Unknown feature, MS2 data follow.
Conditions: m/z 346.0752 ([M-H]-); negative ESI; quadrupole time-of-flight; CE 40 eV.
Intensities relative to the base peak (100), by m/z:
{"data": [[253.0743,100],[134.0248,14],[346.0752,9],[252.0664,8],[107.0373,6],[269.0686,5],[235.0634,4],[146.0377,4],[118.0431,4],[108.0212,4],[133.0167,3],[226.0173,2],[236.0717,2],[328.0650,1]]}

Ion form [M-H]-; neutral M computed as 346.0752 + 1.0073 = 347.0825.
Within 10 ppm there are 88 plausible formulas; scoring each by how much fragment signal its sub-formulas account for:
C17H17NO5S -0.8 ppm, 100%
C15H11F2N5O3 -1.5 ppm, 100%
C18H10FN5O2 +1.8 ppm, 100%
C14H15F2NO7 +2.4 ppm, 100%
C10H17N7O3S2 -2.7 ppm, 100%
The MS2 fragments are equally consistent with C17H17NO5S and with C15H11F2N5O3; C17H17NO5S is the formula (-0.8 ppm, RDBE 10).
Major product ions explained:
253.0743 C15H11NO3-, loss of C2H5O2S
252.0664 C15H10NO3-, loss of C2H6O2S
146.0377 C9H6O2-, loss of C8H10NO3S
134.0248 C7H4NO2-, loss of C10H12O3S
118.0431 C8H6O-, loss of C9H10NO4S
107.0373 C6H5NO-, loss of C11H11O4S
The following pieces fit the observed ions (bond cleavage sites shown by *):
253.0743 *c1ccc(O)c(NC(=O)c2ccc3c(c2)CCO3)c1
252.0664 *c1ccc(O)c(NC(=O)c2ccc3c(c2)CCO3)c1
146.0377 *C(=O)c1ccc2c(c1)CCO2
134.0248 *C(=O)Nc1cc(*)ccc1O
Final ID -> CCS(=O)(=O)c1ccc(O)c(NC(=O)c2ccc3c(c2)CCO3)c1 | C17H17NO5S
